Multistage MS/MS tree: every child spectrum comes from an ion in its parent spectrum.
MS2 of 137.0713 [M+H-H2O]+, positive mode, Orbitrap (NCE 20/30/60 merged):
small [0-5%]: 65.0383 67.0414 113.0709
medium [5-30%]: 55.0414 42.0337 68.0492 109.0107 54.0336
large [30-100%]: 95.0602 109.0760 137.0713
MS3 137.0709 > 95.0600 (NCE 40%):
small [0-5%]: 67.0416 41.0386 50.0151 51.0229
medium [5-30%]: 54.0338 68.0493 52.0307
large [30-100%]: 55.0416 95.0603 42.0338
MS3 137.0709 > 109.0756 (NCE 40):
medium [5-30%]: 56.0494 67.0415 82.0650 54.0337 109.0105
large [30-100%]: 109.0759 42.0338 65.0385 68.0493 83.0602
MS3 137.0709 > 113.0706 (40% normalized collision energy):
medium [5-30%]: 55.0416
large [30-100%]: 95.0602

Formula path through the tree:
C7H9N2O+ -(C2H2O)-> C5H7N2+
C7H9N2O+ -(CO)-> C6H9N2+
C7H9N2O+ -(C2)-> C5H9N2O+
Give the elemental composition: C7H10N2O2
Assigned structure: C(Cc1ccn(C)n1)C(=O)O
